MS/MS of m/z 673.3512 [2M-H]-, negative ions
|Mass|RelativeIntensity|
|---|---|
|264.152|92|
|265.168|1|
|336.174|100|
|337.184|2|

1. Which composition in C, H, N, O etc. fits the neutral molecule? C17H24FN3O3
2. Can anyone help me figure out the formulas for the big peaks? 264.152 C14H19FN3O-
3. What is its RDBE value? 7
4. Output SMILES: c1cc(C(=O)N(C)CCC(=O)O)cc(F)c1N1CCN(CC)CC1
5. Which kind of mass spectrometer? Bruker timsTOF Pro 2
6. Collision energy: 40 eV
7. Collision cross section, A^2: 257.5
